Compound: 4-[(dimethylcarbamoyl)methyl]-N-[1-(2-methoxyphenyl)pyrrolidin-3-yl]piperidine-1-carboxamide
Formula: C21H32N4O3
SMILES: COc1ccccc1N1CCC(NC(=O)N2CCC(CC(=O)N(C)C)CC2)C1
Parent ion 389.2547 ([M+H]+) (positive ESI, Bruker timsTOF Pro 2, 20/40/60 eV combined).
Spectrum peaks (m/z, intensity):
mz = np.array([389.256,219.114,197.129,191.082,176.108,174.093,171.150,161.084,160.076,154.123,136.076,133.053,126.092,82.067,72.046])
relInt = np.array([336,999,34,68,229,48,278,71,56,39,30,87,91,27,29])
assignment = ["C21H33N4O3+","C12H15N2O2+","C10H17N2O2+","C10H11N2O2+","C11H14NO+","C11H12NO+","C9H19N2O+","","C10H10NO+","C9H16NO+","C8H10NO+","","C7H12NO+","C5H8N+","C3H6NO+"]
Ion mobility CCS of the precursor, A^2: 196.2
